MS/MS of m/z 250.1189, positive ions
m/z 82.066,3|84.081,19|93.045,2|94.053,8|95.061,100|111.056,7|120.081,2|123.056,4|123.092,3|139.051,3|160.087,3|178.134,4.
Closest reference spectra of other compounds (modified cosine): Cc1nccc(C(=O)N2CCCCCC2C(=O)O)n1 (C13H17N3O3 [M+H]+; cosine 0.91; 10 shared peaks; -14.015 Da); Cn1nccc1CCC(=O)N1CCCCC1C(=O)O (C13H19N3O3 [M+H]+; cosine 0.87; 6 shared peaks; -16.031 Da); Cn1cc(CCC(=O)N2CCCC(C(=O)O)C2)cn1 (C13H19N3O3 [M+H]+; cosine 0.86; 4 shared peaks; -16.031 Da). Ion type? [M+H]+. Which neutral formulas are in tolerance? C12H15N3O3 (+1.1 ppm), C10H17F2N3S (+2.0 ppm), C9H16FN3O4 (-3.5 ppm); 10 CHNOPSFCl formulas within 10 ppm. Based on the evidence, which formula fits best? C12H15N3O3. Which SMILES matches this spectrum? Cc1nccc(C(=O)N2CCCCC2C(=O)O)n1. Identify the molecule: 1-(2-methylpyrimidine-4-carbonyl)piperidine-2-carboxylic acid. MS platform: Bruker timsTOF Pro 2. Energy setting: 40 eV. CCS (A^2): 161.2.
